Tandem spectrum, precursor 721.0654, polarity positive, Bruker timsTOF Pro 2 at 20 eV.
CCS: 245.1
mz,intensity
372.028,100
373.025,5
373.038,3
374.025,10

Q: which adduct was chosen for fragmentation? [2M+Na]+. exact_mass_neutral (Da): 349.0366. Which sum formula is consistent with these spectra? C12H13F2N3O3S2. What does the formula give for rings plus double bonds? 7.
